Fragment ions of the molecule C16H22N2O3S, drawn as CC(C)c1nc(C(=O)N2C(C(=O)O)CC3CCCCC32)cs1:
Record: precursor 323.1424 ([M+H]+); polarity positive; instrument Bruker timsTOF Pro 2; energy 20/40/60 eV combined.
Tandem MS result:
(79.054,2%) [C6H7+]
(83.990,8%) [C3H2NS+]
(124.113,8%) [C8H14N+]
(126.038,8%) [C6H8NS+]
(154.033,100%) [C7H8NOS+]
(171.060,8%) [C7H11N2OS+]
(172.043,2%)
(197.075,3%) [C9H13N2OS+]
(277.138,52%) [C15H21N2OS+]
(323.143,51%) [C16H23N2O3S+]
CCS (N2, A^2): 175.7
